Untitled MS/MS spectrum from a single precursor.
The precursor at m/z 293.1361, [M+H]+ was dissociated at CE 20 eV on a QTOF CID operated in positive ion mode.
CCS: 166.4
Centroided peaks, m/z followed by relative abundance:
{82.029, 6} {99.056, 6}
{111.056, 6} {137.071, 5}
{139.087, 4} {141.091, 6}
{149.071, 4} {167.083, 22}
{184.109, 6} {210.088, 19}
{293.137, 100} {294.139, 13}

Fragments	210.088 C9H12N3O3+; 184.109 C8H14N3O2+; 167.083 C8H11N2O2+; 149.071 C8H9N2O+; 137.071 C7H9N2O+; 111.056 C5H7N2O+; 99.056 C4H7N2O+; 82.029 C4H4NO+
Formula	C12H16N6O3
Smiles	Cn1cc(OC2COCC2NC(=O)c2cnnn2C)cn1
